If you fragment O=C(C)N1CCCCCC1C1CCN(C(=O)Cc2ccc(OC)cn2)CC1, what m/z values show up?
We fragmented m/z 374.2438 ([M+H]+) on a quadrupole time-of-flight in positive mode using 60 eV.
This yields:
• 81.070 <78> <C6H9+>
• 90.034 <91> <C6H4N+>
• 95.086 <65> <C7H11+>
• 98.097 <345> <C6H12N+>
• 118.029 <219> <C7H4NO+>
• 135.032 <116> <C7H5NO2+>
• 150.055 <999> <C8H8NO2+>
• 166.159 <116> <C11H20N+>
CCS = 186.9
